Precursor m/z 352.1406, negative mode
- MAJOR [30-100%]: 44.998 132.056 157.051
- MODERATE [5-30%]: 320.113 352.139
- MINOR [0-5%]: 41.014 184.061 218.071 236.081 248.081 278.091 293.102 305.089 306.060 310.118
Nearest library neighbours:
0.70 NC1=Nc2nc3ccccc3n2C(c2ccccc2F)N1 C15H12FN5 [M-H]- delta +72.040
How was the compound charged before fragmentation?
[M-H]-
Molecular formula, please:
C18H19N5O3
Equivalents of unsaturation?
12
Structure, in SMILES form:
COc1cc(OC)c(C2N=C(N)Nc3nc4ccccc4n32)cc1OC
Which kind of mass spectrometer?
Orbitrap ID-X
Which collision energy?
NCE 20
